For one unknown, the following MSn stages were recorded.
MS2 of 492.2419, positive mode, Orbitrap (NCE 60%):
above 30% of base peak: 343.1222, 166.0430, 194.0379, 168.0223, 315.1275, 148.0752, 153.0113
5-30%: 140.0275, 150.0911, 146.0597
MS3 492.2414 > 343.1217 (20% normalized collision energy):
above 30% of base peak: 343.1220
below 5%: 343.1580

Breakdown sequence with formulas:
C27H34N5O2S+ -(C10H15N)-> C17H19N4O2S+
Q: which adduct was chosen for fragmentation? [M+H]+. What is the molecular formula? C27H33N5O2S. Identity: 2-({6-[4-(2-METHOXYPHENYL)PIPERAZIN-1-YL]PYRIMIDIN-4-YL}SULFANYL)-N-(4-PHENYLBUTAN-2-YL)ACETAMIDE. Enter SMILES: COc1ccccc1N1CCN(c2cc(SCC(=O)NC(C)CCc3ccccc3)ncn2)CC1.
